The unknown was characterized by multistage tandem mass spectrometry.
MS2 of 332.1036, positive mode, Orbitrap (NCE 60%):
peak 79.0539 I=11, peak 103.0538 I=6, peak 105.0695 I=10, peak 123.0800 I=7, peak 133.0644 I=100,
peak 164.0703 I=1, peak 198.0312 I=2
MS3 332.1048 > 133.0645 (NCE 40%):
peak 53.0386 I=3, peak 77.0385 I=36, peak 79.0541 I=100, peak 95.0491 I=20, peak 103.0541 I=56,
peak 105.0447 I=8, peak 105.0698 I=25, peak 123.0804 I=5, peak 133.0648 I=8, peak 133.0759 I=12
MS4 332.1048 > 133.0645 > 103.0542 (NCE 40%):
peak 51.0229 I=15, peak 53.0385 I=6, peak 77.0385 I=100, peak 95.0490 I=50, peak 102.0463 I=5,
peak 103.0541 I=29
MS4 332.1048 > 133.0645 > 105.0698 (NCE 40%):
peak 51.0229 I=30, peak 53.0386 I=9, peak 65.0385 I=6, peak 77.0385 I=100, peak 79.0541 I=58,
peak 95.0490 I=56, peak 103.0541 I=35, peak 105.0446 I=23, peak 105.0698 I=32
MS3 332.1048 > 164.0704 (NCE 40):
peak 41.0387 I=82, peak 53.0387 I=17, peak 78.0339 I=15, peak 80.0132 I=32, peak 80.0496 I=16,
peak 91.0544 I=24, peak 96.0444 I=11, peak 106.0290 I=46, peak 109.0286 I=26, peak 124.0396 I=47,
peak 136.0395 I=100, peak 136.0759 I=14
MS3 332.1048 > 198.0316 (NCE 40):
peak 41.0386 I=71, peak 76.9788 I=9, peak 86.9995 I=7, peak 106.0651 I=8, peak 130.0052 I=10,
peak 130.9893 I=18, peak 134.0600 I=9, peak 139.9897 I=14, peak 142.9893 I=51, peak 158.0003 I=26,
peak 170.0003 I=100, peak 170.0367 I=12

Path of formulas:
C18H19ClNO3+ -(C9H10ClNO2)-> C9H9O+ -(CH2O)-> C8H7+
C18H19ClNO3+ -(C9H10ClNO2)-> C9H9O+ -(CO)-> C8H9+
C18H19ClNO3+ -(C9H9ClO)-> C9H10NO2+
C18H19ClNO3+ -(C9H10O)-> C9H9ClNO2+
{"adduct": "[M+H]+", "formula": "C18H18ClNO3", "smiles": "CCc1ccc(C(=O)Nc2cc3c(cc2Cl)OCCCO3)cc1"}
